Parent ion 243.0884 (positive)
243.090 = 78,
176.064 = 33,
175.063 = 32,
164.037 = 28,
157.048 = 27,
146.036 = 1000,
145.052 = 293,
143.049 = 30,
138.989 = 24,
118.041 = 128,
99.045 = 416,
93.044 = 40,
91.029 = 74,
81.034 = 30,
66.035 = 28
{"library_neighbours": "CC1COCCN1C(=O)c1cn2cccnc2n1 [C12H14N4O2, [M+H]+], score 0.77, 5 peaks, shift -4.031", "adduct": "[M+H-CH3OH]+", "candidate_formulas": "C13H14N4O3 (+2.7 ppm), C10H18ClF3N2O (+5.0 ppm), C13H14F4N2 (-7.2 ppm), C13H17ClF2N2 (+9.1 ppm); 26 CHNOPSFCl formulas within 10 ppm", "formula": "C13H14N4O3", "groups": "ester, amide, methoxy, pyrazole, pyrimidine", "smiles": "COC(=O)C1(CNC(=O)c2cc3ncccn3n2)CC1", "instrument": "Bruker timsTOF Pro 2", "collision_energy": "stepped 20/40/60 eV", "ccs": "151.7"}
